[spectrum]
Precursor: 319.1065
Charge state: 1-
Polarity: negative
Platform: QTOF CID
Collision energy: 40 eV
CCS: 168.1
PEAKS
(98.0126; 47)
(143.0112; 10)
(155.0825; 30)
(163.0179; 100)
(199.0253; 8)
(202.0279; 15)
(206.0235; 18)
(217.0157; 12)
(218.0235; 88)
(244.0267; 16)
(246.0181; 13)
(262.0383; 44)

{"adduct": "[M-H]-", "formula": "C14H16F4N2O2", "groups": "amide, benzene ring, trifluoromethyl, aryl fluoride", "smiles": "CC(C)(C)C(NC(=O)c1ccc(F)c(C(F)(F)F)c1)C(N)=O", "name": "2-{[4-fluoro-3-(trifluoromethyl)phenyl]formamido}-3,3-dimethylbutanamide"}
